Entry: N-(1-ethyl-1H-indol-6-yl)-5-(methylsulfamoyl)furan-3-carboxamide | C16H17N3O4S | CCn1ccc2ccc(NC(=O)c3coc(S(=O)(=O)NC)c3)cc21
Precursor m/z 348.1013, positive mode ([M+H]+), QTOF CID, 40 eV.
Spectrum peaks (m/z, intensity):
    mass 133.0530; i 16
    mass 144.0816; i 20
    mass 159.0925; i 30
    mass 160.0987; i 15
    mass 188.0016; i 100
    mass 197.0712; i 22
    mass 197.1075; i 20
    mass 225.1013; i 20
